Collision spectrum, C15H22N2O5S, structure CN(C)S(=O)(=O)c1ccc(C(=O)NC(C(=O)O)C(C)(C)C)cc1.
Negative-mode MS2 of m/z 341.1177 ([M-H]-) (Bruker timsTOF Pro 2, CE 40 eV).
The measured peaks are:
76.032:2[C6H4-] 108.012:36[C2H6NO2S-] 139.994:56[C6H4O2S-] 148.040:3[C8H6NO2-] 168.012:5[C7H6NO2S-] 184.044:100[C8H10NO2S-] 189.116:3[C12H15NO-] 196.008:3[C8H6NO3S-] 238.054:3[C11H12NO3S-] 297.128:3[C14H21N2O3S-]
CCS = 187.4
